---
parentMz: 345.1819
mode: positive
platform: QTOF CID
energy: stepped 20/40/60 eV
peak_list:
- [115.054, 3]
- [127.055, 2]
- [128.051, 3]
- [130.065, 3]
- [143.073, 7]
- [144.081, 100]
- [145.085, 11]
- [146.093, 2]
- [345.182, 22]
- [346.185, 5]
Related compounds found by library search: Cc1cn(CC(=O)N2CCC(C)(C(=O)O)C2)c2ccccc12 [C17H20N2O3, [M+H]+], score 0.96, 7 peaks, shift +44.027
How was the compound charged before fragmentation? [M+H]+
Possible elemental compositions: C12H21F5N6 (-0.5 ppm), C19H30ClFS (+1.6 ppm), C19H24N2O4 (+3.0 ppm), C14H24F4N2O3 (+6.7 ppm), C10H23F3N8S (+8.1 ppm); 52 CHNOPSFCl formulas within 10 ppm
Elemental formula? C19H24N2O4
Note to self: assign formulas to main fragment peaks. 144.081 C10H10N+; 143.073 C10H9N+; 115.054 C9H7+
Anything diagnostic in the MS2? 130.065 = indolylmethyl (quinolinium)
What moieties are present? ester, amide, alcohol, benzene ring, indole, piperidine
2D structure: CCOC(=O)C1(O)CCN(C(=O)Cn2cc(C)c3ccccc32)CC1
Annotated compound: ethyl 4-hydroxy-1-[2-(3-methyl-1H-indol-1-yl)acetyl]piperidine-4-carboxylate
